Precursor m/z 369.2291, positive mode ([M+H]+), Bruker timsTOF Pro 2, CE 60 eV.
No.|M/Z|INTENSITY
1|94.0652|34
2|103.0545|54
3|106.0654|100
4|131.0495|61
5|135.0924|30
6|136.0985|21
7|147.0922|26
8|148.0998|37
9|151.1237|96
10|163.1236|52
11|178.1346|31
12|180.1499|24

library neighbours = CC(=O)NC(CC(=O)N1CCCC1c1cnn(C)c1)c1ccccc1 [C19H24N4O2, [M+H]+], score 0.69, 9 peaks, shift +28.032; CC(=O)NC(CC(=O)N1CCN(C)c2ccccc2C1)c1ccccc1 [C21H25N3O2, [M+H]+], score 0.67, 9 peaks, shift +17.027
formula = C21H28N4O2
name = N-{3-[1-methyl-2-(propan-2-yl)-1H,4H,5H,6H,7H-imidazo[4,5-c]pyridin-5-yl]-3-oxo-1-phenylpropyl}acetamide
smiles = C1Cc2c(nc(C(C)C)n2C)CN1C(=O)CC(NC(C)=O)c1ccccc1
